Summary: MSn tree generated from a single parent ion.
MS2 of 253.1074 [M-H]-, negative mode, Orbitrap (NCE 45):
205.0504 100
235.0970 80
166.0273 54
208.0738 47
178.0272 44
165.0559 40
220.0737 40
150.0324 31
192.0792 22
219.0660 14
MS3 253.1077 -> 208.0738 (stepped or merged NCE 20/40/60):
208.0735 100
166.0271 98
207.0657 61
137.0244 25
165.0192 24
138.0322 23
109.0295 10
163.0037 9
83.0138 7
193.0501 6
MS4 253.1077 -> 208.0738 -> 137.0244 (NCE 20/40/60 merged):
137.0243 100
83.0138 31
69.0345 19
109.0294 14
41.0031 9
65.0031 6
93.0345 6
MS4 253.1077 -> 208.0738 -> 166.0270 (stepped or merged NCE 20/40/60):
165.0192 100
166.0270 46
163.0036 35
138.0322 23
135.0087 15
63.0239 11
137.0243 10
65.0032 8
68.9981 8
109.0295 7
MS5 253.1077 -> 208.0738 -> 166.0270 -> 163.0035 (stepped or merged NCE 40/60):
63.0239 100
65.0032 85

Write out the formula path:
C13H17O5- -(C2H5O)-> C11H12O4- -(C4H7O)-> C7H5O3-
C13H17O5- -(C2H5O)-> C11H12O4- -(C3H6)-> C8H6O4- -(H3)-> C8H3O4-
formula	C13H18O5
smiles	CCCC(=O)c1c(OC)cc(O)c(CCO)c1O
name	Phomalone
reported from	Leptosphaeria etheridgei
